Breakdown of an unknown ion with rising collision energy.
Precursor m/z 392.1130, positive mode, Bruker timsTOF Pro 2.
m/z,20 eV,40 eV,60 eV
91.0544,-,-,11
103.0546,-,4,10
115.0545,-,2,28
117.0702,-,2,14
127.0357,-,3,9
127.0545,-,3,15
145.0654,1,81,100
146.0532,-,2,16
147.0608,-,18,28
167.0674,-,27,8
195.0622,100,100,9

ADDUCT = [M+H]+
FRAGMENTS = 195.0622 C11H9F2O+; 167.0674 C10H9F2+; 147.0608 C10H8F+; 146.0532 C10H7F+; 127.0545 C10H7+; 117.0702 C9H9+; 115.0545 C9H7+; 103.0546 C8H7+
FORMULA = C20H19F2NO3S
SMILES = CN(C(=O)c1ccc(C2(C)CC2(F)F)cc1)C1CS(=O)(=O)c2ccccc21
